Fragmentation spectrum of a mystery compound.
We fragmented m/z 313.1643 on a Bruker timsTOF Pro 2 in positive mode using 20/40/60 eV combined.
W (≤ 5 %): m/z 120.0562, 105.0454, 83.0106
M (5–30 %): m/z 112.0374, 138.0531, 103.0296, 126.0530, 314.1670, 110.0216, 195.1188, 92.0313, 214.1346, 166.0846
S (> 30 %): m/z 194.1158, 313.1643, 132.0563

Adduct [M+H]+ -> M = 313.1643 - 1.0073 = 312.1570 Da
Candidates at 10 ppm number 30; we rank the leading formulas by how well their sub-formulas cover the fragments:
C15H19F3N4 +2.7 ppm, 92%
C10H17FN10O -0.2 ppm, 87%
C13H16N10 +3.5 ppm, 87%
C12H21ClN8 -2.4 ppm, 83%
C15H19F3N4 accounts for m/z 92.0313 as C3H4F2N+, something the runner-up C13H16N10 cannot do.
Most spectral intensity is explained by C15H19F3N4; it sits at +2.7 ppm with RDBE 7.
Consistent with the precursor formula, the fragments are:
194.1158 C9H15F3N+, loss of C6H5N3
138.0531 C5H7F3N+, loss of C10H13N3
132.0563 C7H6N3+, loss of C8H14F3N
112.0374 C3H5F3N+, loss of C12H15N3
103.0296 C6H3N2+, loss of C9H17F3N2
Matched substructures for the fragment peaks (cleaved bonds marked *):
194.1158 *CCC1CCN(CC(F)(F)F)CC1
132.0563 *CNc1ccc(C#N)cn1
103.0296 *c1ccc(C#N)cn1
Identified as N#Cc1ccc(NCCC2CCN(CC(F)(F)F)CC2)nc1 (molecular formula C15H19F3N4).
